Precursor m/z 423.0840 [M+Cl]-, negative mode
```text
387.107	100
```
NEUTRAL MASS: 388.1147
FORMULA: C19H15F3N4O2
FRAGMENTS: 387.107 C19H14F3N4O2-
NEUTRAL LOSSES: ClH (hydrogen chloride) to 387.107
RDBE: 13
SMILES: N#Cc1cc(C(=O)Nc2cccc(CN3CCCC3=O)c2)cnc1C(F)(F)F
INSTRUMENT: Orbitrap ID-X
COLLISION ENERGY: NCE 15%
